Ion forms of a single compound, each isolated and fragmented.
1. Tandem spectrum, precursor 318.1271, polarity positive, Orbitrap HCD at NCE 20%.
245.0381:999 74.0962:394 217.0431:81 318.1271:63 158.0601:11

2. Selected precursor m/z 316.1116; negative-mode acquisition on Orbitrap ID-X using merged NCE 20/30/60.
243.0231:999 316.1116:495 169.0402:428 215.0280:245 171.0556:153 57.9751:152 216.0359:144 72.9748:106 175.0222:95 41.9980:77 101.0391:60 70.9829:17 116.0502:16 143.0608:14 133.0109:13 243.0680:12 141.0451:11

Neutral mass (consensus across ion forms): 317.1198 from 318.1271 as [M+H]+; 317.1189 from 316.1116 as [M-H]-
Composition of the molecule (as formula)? C16H19N3O2S
Fragmentation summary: from the [M+H]+ precursor, 245.0381 C12H9N2O2S+, 217.0431 C11H9N2OS+, 74.0962 C4H12N+
Structure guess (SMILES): CCN(CC)C(=O)CSc1nc(=O)cc(-c2ccccc2)[nH]1
